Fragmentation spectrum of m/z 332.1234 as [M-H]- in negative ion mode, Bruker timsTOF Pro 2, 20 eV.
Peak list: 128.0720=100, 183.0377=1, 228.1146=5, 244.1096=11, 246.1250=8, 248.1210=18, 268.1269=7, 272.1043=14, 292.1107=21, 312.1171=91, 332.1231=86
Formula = C14H18F3N3O3
Groups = carboxylic acid; amide; piperidine; imidazole; trifluoromethyl
Name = 1-[4,4,4-trifluoro-3-(1-methyl-1H-imidazol-2-yl)butanoyl]piperidine-2-carboxylic acid
Smiles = Cn1ccnc1C(CC(=O)N1CCCCC1C(=O)O)C(F)(F)F
